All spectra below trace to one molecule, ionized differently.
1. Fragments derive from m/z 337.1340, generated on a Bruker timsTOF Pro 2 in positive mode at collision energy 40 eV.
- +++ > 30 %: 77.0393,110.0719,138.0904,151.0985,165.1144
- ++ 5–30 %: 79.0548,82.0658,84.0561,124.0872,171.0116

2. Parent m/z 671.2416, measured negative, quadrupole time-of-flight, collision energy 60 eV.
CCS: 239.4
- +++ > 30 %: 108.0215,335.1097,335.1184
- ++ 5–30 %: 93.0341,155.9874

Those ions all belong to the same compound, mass 336.1267 from 337.1340 as [M+H]+, 336.1244 from 671.2416 as [2M-H]-.
Determine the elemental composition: C15H20N4O3S. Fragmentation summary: from the [M+H]+ precursor, 171.0116 C7H7O3S+, 165.1144 C8H13N4+, 151.0985 C7H11N4+, 110.0719 C5H8N3+, 77.0393 C6H5+. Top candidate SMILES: COc1ccccc1S(=O)(=O)N1CCC(c2n[nH]c(C)n2)CC1.
